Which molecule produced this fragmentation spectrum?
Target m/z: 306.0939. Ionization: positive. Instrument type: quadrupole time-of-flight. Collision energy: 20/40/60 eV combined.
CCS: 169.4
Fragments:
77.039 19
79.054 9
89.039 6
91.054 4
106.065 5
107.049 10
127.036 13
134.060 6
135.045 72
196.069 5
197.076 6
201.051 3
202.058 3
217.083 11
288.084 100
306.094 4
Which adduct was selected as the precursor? [M+H]+
Neutral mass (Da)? 305.0863
Determine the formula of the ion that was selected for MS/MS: C16H14F2NO3+
Can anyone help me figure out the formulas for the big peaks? 288.084 C16H12F2NO2+, 135.045 C8H7O2+, 134.060 C8H8NO+, 127.036 C7H5F2+, 107.049 C7H7O+, 89.039 C7H5+, 79.054 C6H7+, 77.039 C6H5+
What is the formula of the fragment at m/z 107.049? C7H7O+
Which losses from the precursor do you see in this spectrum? H2O (water) to 288.084
Fingerprint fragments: 91.054 = benzyl/tropylium, 77.039 = phenyl
Elemental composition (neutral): C16H13F2NO3
Total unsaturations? 10
Annotated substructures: carboxylic acid; amide; benzene ring; aryl fluoride
Compound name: 3-{[2-(2,5-difluorophenyl)acetamido]methyl}benzoic acid
Translate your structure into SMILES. c1cc(F)c(CC(=O)NCc2cccc(C(=O)O)c2)cc1F
